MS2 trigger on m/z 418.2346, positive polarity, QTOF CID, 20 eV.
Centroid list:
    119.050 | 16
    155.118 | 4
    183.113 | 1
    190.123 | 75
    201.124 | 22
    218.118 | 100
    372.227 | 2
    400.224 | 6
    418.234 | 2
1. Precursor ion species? [M+H]+
2. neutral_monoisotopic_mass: 417.2264
3. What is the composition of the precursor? C22H32N3O5+
4. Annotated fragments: 218.118 C13H16NO2+, 201.124 C9H17N2O3+, 190.123 C12H16NO+
5. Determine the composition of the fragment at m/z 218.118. C13H16NO2+
6. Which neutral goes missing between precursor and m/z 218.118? C9H16N2O3
7. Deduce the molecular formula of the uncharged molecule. C22H31N3O5
8. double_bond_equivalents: 9
9. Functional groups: carboxylic acid; amide; lactam; benzene ring
10. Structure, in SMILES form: C(C)(C)C(C(=O)O)N1CCC(NC(=O)C(NC(=O)c2ccc(C)cc2)C(C)C)C1=O
